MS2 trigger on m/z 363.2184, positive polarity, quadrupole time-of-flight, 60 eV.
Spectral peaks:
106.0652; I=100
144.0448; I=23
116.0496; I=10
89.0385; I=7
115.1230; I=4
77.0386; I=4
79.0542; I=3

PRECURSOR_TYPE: [M+H]+. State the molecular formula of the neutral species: C22H26N4O. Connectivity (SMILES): CCN1CCN(Cc2ccc(NC(=O)c3cc4ccccc4[nH]3)cc2)CC1.
